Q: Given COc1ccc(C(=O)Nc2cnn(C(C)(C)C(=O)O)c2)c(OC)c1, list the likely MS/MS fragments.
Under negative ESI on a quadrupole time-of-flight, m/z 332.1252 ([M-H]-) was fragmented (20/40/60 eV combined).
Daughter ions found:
> 108.0201 ... 3
> 146.0245 ... 2
> 172.0403 ... 2
> 173.0482 ... 3
> 199.0506 ... 18
> 214.0619 ... 2
> 226.0977 ... 2
> 229.0979 ... 15
> 246.0879 ... 10
> 256.1086 ... 5
> 258.0876 ... 3
> 261.1236 ... 9
> 287.0999 ... 2
> 288.1353 ... 22
> 332.1248 ... 100
CCS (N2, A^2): 171.3
